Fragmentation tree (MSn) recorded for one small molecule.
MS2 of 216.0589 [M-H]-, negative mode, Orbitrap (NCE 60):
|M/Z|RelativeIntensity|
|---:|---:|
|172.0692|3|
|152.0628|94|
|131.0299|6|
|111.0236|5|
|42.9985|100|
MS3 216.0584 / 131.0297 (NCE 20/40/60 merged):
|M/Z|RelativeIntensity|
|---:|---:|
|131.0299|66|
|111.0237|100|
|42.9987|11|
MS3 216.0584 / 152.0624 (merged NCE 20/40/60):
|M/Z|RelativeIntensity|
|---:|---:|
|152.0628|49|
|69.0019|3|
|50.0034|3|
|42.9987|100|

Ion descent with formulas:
C8H8F2N3O2-, minus C4H5O2 gives C4H3F2N3-
C8H8F2N3O2-, minus CHFO2 gives C7H7FN3-
{"formula": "C8H9F2N3O2", "smiles": "O=C(O)C1CCc2nnc(C(F)F)n2C1"}
